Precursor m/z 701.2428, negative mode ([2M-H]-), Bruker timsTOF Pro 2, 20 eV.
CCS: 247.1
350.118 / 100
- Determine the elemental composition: C16H21N3O4S
